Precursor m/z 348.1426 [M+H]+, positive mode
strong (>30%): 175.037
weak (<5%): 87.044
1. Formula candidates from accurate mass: C16H20F3NO4 (+2.5 ppm), C12H19F2N7OS (+3.9 ppm), C11H27ClFN5S2 (-7.8 ppm); 67 CHNOPSFCl formulas within 10 ppm
2. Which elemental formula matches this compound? C16H20F3NO4
3. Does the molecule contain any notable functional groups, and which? amide; benzene ring; trifluoromethyl
4. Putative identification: N-{[4-(propan-2-yloxy)-2-(trifluoromethyl)phenyl]methyl}-1,4-dioxane-2-carboxamide
5. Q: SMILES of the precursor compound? c1c(OC(C)C)ccc(CNC(=O)C2COCCO2)c1C(F)(F)F
6. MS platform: Bruker timsTOF Pro 2
7. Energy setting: 40 eV
8. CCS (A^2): 180.8
